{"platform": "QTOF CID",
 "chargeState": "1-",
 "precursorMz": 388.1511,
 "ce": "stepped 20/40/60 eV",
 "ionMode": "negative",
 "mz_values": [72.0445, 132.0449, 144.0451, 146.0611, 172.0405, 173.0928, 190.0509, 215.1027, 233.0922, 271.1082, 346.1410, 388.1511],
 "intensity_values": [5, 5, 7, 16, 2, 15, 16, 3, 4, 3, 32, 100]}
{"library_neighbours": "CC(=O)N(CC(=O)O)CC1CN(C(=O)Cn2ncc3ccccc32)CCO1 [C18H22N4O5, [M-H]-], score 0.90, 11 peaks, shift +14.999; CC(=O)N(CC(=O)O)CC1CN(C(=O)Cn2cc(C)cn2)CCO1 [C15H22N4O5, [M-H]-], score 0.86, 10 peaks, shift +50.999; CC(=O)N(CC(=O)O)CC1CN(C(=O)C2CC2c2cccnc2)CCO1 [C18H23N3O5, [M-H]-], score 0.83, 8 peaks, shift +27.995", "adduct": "[M-H]-", "formula": "C19H23N3O6", "groups": "carboxylic acid, amide, lactam, benzene ring, morpholine", "smiles": "CC(=O)N(CC(=O)O)CC1CN(C(=O)CN2Cc3ccccc3C2=O)CCO1"}
